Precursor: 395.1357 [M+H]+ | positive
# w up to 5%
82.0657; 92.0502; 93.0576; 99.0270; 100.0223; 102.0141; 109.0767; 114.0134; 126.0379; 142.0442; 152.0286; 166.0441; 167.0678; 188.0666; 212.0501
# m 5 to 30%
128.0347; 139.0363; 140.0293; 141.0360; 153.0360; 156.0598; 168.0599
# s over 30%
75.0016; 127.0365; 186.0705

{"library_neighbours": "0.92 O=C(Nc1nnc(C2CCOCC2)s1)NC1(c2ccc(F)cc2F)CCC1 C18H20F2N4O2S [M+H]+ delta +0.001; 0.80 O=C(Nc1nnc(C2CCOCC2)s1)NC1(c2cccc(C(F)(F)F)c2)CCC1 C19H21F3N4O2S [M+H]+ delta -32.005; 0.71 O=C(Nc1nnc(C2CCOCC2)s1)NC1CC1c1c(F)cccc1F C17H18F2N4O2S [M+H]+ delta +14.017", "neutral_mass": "394.1275", "candidate_formulas": "C18H20F2N4O2S (+2.3 ppm), C19H22O9 (+5.2 ppm), C12H23Cl2F3N6O (+5.5 ppm), C12H25ClF2N4O4S (+7.9 ppm); 164 CHNOPSFCl formulas within 10 ppm", "formula": "C18H20F2N4O2S", "smiles": "O=C(Nc1nnc(C2CCOCC2)s1)NC1(c2c(F)cccc2F)CCC1", "instrument": "Bruker timsTOF Pro 2", "collision_energy": "60 eV", "ccs": "191.5"}
